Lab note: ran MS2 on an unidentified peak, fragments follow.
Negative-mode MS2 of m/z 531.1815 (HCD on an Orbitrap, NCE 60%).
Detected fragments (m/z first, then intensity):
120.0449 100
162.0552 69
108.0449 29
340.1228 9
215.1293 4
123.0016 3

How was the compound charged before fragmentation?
[M+HCOO]-
Provide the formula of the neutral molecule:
C26H26N6O2S
Canonical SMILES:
C=CC(=O)Nc1cccc(Oc2nc(Nc3ccc(N4CCN(C)CC4)cc3)nc3ccsc23)c1
Substance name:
Olmutinib
